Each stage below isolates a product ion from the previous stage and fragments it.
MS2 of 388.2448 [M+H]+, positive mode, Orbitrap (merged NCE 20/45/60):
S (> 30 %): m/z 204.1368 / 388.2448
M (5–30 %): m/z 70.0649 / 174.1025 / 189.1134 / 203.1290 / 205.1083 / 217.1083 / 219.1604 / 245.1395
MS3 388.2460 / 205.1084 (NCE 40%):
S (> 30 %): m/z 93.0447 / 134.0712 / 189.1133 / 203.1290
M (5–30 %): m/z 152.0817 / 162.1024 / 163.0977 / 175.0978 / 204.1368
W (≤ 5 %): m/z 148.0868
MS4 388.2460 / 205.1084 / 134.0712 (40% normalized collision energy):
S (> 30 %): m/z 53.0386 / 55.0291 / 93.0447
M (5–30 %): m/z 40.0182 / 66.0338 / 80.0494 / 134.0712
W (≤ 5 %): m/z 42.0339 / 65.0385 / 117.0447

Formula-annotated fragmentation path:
C19H30N7O2+, minus C9H17N3O gives C10H13N4O+, minus C3H5NO gives C7H8N3+
Question: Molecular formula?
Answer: C19H29N7O2
Question: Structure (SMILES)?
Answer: CCc1noc(CN(C)C(=O)c2nc(C)c(C)c(N3CCC(N(C)C)C3)n2)n1
